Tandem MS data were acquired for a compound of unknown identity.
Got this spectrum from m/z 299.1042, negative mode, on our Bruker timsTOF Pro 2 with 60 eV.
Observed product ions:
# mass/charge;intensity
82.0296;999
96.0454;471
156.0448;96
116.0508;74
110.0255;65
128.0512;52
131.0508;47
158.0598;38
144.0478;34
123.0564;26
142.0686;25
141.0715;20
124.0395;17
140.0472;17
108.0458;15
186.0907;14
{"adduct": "[M-H]-", "formula": "C16H16N2O4", "smiles": "Cc1nc(C)c(C(=O)N2Cc3ccccc3CC2C(=O)O)o1"}
